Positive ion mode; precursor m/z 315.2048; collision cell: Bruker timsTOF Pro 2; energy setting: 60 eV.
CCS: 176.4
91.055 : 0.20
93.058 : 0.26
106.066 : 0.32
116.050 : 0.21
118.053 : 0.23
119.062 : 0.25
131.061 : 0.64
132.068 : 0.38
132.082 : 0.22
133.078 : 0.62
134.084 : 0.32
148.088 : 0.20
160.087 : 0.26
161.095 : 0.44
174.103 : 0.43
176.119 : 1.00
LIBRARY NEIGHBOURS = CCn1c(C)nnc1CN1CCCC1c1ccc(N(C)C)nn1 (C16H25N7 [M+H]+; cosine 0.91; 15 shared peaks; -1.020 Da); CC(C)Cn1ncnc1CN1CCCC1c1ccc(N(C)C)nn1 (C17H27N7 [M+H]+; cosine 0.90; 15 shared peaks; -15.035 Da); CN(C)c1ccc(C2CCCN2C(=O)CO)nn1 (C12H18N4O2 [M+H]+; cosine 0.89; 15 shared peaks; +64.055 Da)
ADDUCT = [M+H]+
FORMULA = C15H22N8
FRAGMENTS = 176.119 C10H14N3+, 133.078 C8H9N2+, 131.061 C8H7N2+
GROUPS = tertiary amine; pyrrolidine
SMILES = CN(C)c1ccc(C2CCCN2Cc2nnnn2C2CC2)nn1
